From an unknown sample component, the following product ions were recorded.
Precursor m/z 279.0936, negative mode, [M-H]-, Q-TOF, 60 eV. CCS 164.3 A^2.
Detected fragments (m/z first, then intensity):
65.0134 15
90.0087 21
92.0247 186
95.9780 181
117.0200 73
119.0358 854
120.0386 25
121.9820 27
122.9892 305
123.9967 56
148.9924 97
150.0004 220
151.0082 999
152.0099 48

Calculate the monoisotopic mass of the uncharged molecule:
280.0994
Precursor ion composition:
C12H15N4O2S-
Write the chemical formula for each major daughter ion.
151.0082 C5H3N4S-, 148.9924 C5HN4S-, 119.0358 C5H3N4-
Neutral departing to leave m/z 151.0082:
C7H12O2
Q: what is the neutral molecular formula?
C12H16N4O2S
Connectivity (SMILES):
CCOC(=O)CCC(C)Sc1nc2ncncc2[nH]1
